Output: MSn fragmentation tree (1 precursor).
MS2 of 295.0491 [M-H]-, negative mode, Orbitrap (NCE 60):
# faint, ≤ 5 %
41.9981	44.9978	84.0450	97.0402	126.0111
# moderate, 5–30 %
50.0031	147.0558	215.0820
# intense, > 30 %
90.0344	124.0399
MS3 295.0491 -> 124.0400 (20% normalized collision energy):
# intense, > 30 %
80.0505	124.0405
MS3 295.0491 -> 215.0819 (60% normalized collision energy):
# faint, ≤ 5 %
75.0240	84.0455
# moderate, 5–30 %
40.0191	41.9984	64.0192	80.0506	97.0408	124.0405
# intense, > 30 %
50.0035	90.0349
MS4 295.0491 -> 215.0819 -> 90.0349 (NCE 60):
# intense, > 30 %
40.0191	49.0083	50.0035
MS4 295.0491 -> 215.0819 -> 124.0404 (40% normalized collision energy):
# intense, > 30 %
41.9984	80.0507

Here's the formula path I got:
C13H12ClN2O4- -(C7H6ClNO2)-> C6H6NO2-
C13H12ClN2O4- -(CHClO2)-> C12H11N2O2- -(C6H7NO2)-> C6H4N-
C13H12ClN2O4- -(CHClO2)-> C12H11N2O2- -(C6H5N)-> C6H6NO2-
{"formula": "C13H13ClN2O4", "smiles": "O=C(CNC(=O)C1CC1)Nc1ccc(Cl)c(C(=O)O)c1"}
